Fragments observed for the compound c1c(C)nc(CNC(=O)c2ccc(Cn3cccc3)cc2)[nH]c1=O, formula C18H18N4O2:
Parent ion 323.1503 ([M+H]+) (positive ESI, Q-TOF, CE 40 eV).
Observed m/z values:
89.039,4 "C7H5+";90.047,7 "C7H6+";118.042,24 "C6H4N3+";128.063,5;129.070,11;154.066,14 "C11H8N+";155.073,10 "C11H9N+";156.081,32 "C11H10N+";166.066,12 "C12H8N+";183.068,6;
184.076,100 "C12H10NO+";238.098,4 "C14H12N3O+"
